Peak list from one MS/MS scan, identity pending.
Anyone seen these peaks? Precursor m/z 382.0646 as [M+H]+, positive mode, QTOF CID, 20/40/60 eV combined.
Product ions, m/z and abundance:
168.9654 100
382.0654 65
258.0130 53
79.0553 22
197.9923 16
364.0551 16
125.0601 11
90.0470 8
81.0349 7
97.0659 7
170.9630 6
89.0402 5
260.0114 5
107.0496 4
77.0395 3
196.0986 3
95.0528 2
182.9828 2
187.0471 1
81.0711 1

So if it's [M+H]+, the molecule itself is 382.0646 - 1.0073 = 381.0573 Da.
The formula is C17H20BrNO4 (-0.6 ppm, RDBE 8).
Peak-by-peak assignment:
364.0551 C17H19BrNO3+, loss of water (H2O)
258.0130 C10H13BrNO2+, loss of C7H8O2
197.9923 C8H9BrN+, loss of C9H12O4
168.9654 C7H6Br+, loss of C10H15NO4
125.0601 C7H9O2+, loss of C10H12BrNO2
90.0470 C7H6+, loss of C10H15BrNO4
79.0553 C6H7+, loss of C11H14BrNO4
Bond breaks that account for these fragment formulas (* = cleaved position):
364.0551 *C(=O)CCN(Cc1cccc(Br)c1)C(=O)C1CC2CCC1O2
258.0130 *N(CCC(=O)O)Cc1cccc(Br)c1
197.9923 *CN(*)Cc1cccc(Br)c1
168.9654 *Cc1cccc(Br)c1
The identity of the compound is O=C(O)CCN(Cc1cccc(Br)c1)C(=O)C1CC2CCC1O2, formula C17H20BrNO4.
